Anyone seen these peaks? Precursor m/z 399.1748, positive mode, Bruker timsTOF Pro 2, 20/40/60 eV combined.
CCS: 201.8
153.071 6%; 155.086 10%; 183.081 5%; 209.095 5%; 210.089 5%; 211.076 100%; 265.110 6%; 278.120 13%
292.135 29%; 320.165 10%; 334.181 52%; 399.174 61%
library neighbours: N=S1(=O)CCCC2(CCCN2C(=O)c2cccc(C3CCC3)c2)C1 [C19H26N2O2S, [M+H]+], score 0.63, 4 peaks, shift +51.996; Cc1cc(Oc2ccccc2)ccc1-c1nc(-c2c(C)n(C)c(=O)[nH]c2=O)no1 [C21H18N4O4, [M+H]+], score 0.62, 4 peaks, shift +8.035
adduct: [M+H]+
candidate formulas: C22H26N2O3S (+2.8 ppm), C14H30N4O5S2 (+4.4 ppm), C16H26ClF3N4O2 (-5.3 ppm); 119 CHNOPSFCl formulas within 10 ppm
formula: C22H26N2O3S
smiles: Cc1cc(Oc2ccccc2)ccc1C(=O)N1CCCC12CCCS(=N)(=O)C2
